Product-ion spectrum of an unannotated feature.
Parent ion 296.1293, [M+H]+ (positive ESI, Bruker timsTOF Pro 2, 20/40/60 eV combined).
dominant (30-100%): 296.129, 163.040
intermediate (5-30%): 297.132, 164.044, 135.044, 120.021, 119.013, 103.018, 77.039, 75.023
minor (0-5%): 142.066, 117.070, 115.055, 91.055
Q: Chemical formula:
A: C18H17NO3
Q: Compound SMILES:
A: COC(=O)c1ccc(C(=O)N2CCc3ccccc3C2)cc1
